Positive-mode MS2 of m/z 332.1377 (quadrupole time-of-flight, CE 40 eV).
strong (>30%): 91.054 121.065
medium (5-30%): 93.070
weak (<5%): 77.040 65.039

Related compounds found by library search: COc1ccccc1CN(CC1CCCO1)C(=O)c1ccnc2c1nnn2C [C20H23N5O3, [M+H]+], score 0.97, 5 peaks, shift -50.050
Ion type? [M+Na]+
Give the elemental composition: C18H19N3O2
Main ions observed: 121.065 C8H9O+, 93.070 C7H9+, 91.054 C7H7+, 77.040 C6H5+
Putative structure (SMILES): NC(=O)c1cccc(CCNC(=O)N2Cc3ccccc3C2)c1
